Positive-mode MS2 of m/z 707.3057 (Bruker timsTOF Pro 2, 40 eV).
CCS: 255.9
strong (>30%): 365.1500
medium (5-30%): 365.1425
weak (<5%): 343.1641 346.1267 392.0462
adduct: [2M+Na]+
neutral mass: 342.1580
formula: C19H22N2O4
